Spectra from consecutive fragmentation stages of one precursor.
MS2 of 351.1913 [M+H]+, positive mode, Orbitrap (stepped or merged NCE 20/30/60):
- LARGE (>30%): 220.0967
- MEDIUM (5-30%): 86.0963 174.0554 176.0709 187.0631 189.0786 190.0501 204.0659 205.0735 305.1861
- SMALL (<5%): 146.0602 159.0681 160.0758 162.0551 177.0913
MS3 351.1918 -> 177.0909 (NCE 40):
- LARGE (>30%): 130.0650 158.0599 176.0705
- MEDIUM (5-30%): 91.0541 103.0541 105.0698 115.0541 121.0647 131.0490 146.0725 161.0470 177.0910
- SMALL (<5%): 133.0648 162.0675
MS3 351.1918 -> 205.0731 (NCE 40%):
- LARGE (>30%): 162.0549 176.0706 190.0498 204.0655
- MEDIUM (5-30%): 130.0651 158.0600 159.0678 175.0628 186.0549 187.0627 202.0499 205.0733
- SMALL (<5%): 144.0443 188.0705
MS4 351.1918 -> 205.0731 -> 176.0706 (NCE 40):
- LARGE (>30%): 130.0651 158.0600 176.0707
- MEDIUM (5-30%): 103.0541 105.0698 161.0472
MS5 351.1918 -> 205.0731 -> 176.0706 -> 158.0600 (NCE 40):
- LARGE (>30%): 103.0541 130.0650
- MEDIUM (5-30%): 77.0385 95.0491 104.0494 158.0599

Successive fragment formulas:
C18H27N2O5+ -(C7H14N2O3)-> C11H13O2+
C18H27N2O5+ -(C7H16NO2)-> C11H11NO3+ -(CHO)-> C10H10NO2+ -(H2O)-> C10H8NO+
FORMULA: C18H26N2O5
CLASS: Organic acids and derivatives / Carboxylic acids and derivatives
SMILES: COc1cc2c(cc1OC)CN(C(=O)NC(CC(C)C)C(=O)O)CC2
